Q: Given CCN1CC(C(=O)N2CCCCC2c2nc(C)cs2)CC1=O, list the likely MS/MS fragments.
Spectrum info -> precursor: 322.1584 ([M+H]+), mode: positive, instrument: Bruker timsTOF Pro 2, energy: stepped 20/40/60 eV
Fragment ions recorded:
0-5%:
183.096 137.030 223.145 151.045 150.038 267.099
5-30%:
84.081 100.022 112.022 138.038 70.066 84.045 112.076
30-100%:
322.159 166.069 265.101
CCS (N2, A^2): 169.5
